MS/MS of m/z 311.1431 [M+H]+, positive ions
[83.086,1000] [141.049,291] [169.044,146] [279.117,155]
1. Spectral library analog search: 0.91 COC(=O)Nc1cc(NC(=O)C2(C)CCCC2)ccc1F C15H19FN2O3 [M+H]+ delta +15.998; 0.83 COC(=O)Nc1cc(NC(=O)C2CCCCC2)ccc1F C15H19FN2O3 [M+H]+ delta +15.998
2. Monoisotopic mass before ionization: 310.1351
3. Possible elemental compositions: C15H22N2O3S (+2.3 ppm), C10H23ClN6OS (+5.0 ppm), C7H18F4N6O3 (-5.9 ppm), C16H23O4P (+7.8 ppm); 35 CHNOPSFCl formulas within 10 ppm
4. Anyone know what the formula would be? C15H22N2O3S
5. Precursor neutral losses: CH4O (methanol) to 279.117
6. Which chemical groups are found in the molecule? ester, amide, methoxy, thiazole
7. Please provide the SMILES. COC(=O)c1nc(NC(=O)C2(C)CCCC2)sc1C(C)C
8. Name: methyl 2-(1-methylcyclopentaneamido)-5-(propan-2-yl)-1,3-thiazole-4-carboxylate
9. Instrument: Bruker timsTOF Pro 2
10. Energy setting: 40 eV
11. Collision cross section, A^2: 177.9
